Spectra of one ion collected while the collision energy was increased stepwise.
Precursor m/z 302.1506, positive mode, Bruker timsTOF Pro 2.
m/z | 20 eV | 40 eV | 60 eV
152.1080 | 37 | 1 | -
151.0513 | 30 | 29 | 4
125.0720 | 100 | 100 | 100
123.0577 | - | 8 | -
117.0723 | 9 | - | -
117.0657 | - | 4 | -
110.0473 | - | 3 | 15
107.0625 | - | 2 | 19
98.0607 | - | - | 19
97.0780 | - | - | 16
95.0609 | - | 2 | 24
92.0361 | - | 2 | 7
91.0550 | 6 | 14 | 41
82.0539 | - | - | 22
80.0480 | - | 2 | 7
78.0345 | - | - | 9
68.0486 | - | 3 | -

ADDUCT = [M+H]+
FORMULA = C16H19N3O3
SMILES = Cn1cccc(NC(=O)NC(CO)Cc2ccccc2)c1=O
NAME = 1-[(2S)-1-hydroxy-3-phenylpropan-2-yl]-3-(1-methyl-2-oxo-1,2-dihydropyridin-3-yl)urea
